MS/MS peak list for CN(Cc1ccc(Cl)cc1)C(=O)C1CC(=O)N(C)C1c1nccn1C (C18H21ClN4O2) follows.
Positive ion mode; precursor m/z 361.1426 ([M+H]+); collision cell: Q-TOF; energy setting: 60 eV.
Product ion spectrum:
# Tall (>30%)
125.016 [C7H6Cl+]
# Medium (5-30%)
124.088 [C6H10N3+]	119.061 [C7H7N2+]	89.039 [C7H5+]	83.061 [C4H7N2+]
# Short (<5%)
121.076 [C7H9N2+]	120.068 [C7H8N2+]	99.000
Ion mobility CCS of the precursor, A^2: 182.5
